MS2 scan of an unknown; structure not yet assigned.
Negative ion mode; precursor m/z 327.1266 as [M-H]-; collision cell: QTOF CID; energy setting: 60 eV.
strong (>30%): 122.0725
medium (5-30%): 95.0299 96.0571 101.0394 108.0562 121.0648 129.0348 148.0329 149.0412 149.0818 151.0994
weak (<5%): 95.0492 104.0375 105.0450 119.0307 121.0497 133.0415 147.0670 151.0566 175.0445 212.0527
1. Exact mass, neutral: 328.1336
2. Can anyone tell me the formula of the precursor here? C17H16FN4O2-
3. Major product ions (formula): 151.0994 C7H11N4-, 149.0818 C7H9N4-, 149.0412 C9H6FO-, 129.0348 C9H5O-, 122.0725 C6H8N3-, 108.0562 C5H6N3-, 101.0394 C8H5-, 96.0571 C4H6N3-
4. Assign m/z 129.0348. C9H5O-
5. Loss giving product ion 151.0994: C10H5FO2
6. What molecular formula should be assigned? C17H17FN4O2
7. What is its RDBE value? 11
8. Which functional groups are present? amide, benzene ring, pyrrolidine, furan, aryl fluoride
9. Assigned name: 3-[1-(7-fluoro-4-methyl-1-benzofuran-2-carbonyl)pyrrolidin-3-yl]-5-methyl-1H-1,2,4-triazole
10. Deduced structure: Cc1nc(C2CCN(C(=O)c3cc4c(C)ccc(F)c4o3)C2)n[nH]1
